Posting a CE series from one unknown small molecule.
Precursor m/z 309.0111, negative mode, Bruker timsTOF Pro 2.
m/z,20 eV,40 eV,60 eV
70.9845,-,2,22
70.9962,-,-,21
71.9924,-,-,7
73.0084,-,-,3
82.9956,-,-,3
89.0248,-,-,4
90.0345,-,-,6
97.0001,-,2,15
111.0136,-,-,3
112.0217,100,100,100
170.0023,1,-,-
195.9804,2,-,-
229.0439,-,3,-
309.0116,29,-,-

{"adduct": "[M-H]-", "fragments": "112.0217 C5H6NS-, 97.0001 C4H3NS-", "formula": "C13H11ClN2O3S", "smiles": "Cc1nc(CC(=O)Nc2cc(Cl)cc(C(=O)O)c2)cs1"}
